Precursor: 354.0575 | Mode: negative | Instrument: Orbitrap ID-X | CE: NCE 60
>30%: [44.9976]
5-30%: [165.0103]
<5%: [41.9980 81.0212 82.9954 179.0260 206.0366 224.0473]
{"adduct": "[M+HCOO]-", "formula": "C15H16ClNO2S", "fragments": "224.0473 C11H11ClNO2-; 82.9954 C4H3S-; 41.9980 CNO-", "smiles": "C(O)(CNC(=O)CCc1cccc(Cl)c1)c1cccs1"}
